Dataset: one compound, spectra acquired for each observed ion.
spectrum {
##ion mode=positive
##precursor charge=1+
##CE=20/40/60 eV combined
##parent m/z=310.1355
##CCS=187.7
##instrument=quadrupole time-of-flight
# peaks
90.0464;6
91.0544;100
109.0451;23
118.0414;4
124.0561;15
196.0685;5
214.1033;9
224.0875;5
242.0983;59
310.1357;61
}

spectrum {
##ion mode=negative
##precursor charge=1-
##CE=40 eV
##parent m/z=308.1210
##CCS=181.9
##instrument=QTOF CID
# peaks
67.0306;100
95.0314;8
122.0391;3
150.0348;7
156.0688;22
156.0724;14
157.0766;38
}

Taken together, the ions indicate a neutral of 309.1282 from 310.1355 as [M+H]+; 309.1283 from 308.1210 as [M-H]-.
- Composition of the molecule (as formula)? C18H16FN3O
- Determine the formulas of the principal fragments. from the [M+H]+ precursor, 242.0983 C15H13FNO+, 214.1033 C14H13FN+, 124.0561 C7H7FN+, 109.0451 C7H6F+, 91.0544 C7H7+
- Structure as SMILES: c1(F)ccc(CNC(=O)c2ccc(Cn3ccnc3)cc2)cc1
